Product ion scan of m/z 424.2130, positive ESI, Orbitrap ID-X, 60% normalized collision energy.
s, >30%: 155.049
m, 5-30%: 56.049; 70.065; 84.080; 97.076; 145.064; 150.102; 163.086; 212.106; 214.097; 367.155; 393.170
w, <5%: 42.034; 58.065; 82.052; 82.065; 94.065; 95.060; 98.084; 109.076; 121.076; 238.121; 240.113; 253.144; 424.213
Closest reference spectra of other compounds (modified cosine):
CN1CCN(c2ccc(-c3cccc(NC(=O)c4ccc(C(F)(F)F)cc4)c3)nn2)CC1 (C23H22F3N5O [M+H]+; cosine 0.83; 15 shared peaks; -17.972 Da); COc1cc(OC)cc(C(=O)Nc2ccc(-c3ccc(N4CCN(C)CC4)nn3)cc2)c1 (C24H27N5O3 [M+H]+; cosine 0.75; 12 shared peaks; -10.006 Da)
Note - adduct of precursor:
[M+H]+
Anyone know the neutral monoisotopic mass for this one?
423.2059
Formula:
C26H25N5O
Rings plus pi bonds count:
17
Deduced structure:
N1(c2ccc(-c3ccc(NC(=O)c4cccc5ccccc45)cc3)nn2)CCN(C)CC1
